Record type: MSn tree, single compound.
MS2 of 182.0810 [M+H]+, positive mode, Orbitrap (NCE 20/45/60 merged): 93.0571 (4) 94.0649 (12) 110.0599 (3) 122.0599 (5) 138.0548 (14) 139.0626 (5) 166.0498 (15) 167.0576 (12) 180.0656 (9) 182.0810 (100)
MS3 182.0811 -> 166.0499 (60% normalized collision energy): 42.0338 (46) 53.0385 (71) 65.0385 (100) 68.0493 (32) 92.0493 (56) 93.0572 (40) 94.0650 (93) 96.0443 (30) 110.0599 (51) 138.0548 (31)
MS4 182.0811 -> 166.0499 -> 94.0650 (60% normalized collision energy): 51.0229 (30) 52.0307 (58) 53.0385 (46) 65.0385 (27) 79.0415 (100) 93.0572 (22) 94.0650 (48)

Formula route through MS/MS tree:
C9H12NO3+ -(CH4)-> C8H8NO3+ -(C2O3)-> C6H8N+
What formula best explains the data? C9H11NO3
Can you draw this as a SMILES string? CCc1cc(C(=O)O)cn(C)c1=O
Known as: 5-ethyl-1-methyl-6-oxo-1,6-dihydropyridine-3-carboxylic acid
